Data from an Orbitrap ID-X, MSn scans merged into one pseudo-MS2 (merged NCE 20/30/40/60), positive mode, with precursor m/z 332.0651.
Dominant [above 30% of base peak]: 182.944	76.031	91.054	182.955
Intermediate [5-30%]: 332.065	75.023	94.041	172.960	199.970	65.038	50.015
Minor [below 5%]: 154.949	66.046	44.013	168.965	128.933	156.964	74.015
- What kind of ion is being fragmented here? [M+H]+
- Molecular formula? C17H18BrNO
- Deduced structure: O=C(NCCCCc1ccccc1)c1cccc(Br)c1
